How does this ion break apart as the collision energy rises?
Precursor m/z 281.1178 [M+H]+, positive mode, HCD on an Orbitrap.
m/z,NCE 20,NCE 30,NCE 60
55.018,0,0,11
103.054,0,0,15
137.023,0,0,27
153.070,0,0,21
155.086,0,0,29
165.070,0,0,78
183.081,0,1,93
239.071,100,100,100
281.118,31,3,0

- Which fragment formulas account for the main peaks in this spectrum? 239.071 C15H11O3+; 103.054 C8H7+
- Give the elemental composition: C18H16O3
- Enter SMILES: CC(C)Oc1ccc2c(=O)c(-c3ccccc3)coc2c1
- State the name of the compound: ipriflavone
